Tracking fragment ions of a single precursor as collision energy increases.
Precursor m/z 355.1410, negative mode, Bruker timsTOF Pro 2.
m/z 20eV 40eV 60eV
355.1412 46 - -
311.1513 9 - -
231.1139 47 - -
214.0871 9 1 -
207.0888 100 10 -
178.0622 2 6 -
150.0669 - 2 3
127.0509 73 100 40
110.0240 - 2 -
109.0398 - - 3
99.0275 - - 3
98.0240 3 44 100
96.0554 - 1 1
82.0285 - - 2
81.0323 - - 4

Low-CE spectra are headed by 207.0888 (C9H11N4O2-); high-CE spectra are headed by 98.0240 (C4H4NO2-).
1. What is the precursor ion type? [M-H]-
2. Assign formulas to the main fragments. 231.1139 C13H15N2O2-; 207.0888 C9H11N4O2-; 127.0509 C5H7N2O2-; 98.0240 C4H4NO2-
3. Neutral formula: C18H20N4O4
4. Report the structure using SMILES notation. O=C(O)Cn1ccc(NC(=O)C2CC(=O)N(CCc3ccccc3)C2)n1
5. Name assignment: 2-{3-[5-oxo-1-(2-phenylethyl)pyrrolidine-3-amido]-1H-pyrazol-1-yl}acetic acid
